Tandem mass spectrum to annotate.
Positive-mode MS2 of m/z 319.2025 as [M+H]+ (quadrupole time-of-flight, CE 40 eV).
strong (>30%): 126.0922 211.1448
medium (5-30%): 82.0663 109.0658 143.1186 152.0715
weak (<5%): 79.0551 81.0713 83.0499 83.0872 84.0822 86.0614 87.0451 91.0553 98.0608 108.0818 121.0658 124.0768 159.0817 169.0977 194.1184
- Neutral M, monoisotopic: 318.1943
- Parent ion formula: C18H27N2O3+
- Which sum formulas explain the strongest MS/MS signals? 211.1448 C11H19N2O2+; 152.0715 C8H10NO2+; 143.1186 C7H15N2O+; 126.0922 C7H12NO+; 109.0658 C7H9O+; 84.0822 C5H10N+; 82.0663 C5H8N+; 81.0713 C6H9+
- Composition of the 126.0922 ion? C7H12NO+
- what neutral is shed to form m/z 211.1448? C7H8O
- Which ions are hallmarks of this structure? 84.0822 = tetrahydropyridinium (piperidine type)
- Which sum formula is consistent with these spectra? C18H26N2O3
- Anyone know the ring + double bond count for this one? 7
- functional_groups: amide, benzene ring, piperidine
- Annotation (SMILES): Cc1cccc(OCCCC(=O)N2CCC(CC(N)=O)CC2)c1
